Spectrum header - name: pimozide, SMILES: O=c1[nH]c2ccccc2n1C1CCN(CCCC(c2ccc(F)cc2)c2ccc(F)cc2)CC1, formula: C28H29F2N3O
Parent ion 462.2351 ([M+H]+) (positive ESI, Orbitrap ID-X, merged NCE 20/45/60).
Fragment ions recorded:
98.0964 408 C6H12N+
109.0448 999 C7H6F+
147.0605 540 C10H8F+
149.0763 223 C10H10F+
173.0713 474 C10H9N2O+
201.1025 411 C12H13N2O+
328.1873 330 C21H24F2N+
462.2358 481 C28H30F2N3O+
